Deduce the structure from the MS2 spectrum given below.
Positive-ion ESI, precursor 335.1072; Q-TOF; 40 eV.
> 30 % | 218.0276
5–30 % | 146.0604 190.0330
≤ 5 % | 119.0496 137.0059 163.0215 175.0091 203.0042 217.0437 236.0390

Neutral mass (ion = [M+H]+): 335.1072 - 1.0073 = 334.0999 Da.
Of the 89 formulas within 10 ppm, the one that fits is C16H18N2O4S (+3.6 ppm, RDBE 9).
Main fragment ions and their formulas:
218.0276 C11H8NO2S+, loss of C5H11NO2
217.0437 C11H9N2OS+, loss of C5H10O3
203.0042 C10H5NO2S+, loss of C6H14NO2
190.0330 C10H8NOS+, loss of C6H11NO3
175.0091 C9H5NOS+, loss of C7H14NO3
Cleavage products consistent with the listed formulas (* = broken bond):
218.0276 *C(=O)c1csc(-c2ccccc2OC)n1
203.0042 *Oc1ccccc1-c1nc(C(*)=O)cs1
190.0330 *c1csc(-c2ccccc2OC)n1
175.0091 *Oc1ccccc1-c1nc(*)cs1
The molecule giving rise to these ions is COC(=O)CC(C)NC(=O)c1csc(-c2ccccc2OC)n1 (C16H18N2O4S).
